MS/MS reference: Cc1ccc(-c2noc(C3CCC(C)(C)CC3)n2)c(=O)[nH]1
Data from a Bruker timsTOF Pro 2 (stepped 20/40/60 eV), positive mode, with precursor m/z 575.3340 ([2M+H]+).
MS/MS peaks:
288.169 (999, C16H22N3O2+), 69.070 (93, C5H9+), 111.118 (40, C8H15+), 150.065 (37, C7H8N3O+)
